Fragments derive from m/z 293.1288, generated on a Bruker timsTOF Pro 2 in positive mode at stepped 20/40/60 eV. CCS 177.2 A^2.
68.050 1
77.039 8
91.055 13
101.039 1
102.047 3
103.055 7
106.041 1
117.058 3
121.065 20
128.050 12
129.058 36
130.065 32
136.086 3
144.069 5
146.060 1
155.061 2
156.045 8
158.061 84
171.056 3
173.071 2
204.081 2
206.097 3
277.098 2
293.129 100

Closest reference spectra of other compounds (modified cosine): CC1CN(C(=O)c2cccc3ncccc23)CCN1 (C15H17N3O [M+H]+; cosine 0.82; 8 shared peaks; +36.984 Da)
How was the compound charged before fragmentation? [M+H]+
How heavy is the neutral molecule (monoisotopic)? 292.1212
Which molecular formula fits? C18H16N2O2
Which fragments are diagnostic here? 91.055 = benzyl/tropylium, 77.039 = phenyl
Propose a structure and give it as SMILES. COc1cccc(CNC(=O)c2cccc3ncccc23)c1
Identity: N-[(3-methoxyphenyl)methyl]quinoline-5-carboxamide
